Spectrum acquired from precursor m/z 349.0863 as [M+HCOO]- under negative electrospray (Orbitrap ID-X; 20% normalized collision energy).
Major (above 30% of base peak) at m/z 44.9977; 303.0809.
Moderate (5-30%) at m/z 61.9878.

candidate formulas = C15H16N2O3S (-0.2 ppm), C14H18ClFO4 (+1.1 ppm), C9H19Cl2FN4O2 (+3.9 ppm), C8H13FN8O2S (+4.9 ppm); 31 CHNOPSFCl formulas within 5 ppm
formula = C15H16N2O3S
smiles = CS(=O)(=O)c1ccc(NCc2ccc(C(N)=O)cc2)cc1
